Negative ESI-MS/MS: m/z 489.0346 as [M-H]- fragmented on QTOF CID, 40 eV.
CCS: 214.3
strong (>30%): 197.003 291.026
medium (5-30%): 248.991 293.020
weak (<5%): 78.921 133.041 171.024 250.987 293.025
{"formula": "C19H19BrN6O3S", "smiles": "NS(=O)(=O)c1ccc(NC(=O)N2CCn3c(Cc4cccc(Br)c4)nnc3C2)cc1"}
